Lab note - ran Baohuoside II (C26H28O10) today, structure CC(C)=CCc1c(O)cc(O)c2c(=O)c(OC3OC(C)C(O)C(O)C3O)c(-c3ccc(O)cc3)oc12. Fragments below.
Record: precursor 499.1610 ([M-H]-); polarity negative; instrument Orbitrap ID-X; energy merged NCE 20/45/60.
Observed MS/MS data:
"ProductMz","relative abundance","annotation"
"227.034","12",""
"255.029","17","C14H7O5-"
"267.029","10","C15H7O5-"
"281.045","27","C16H9O5-"
"284.032","9","C15H8O6-"
"295.097","26","C18H15O4-"
"297.040","13","C16H9O6-"
"309.039","19","C17H9O6-"
"323.092","9","C19H15O5-"
"352.095","100","C20H16O6-"
"353.103","88","C20H17O6-"
"499.161","46","C26H27O10-"
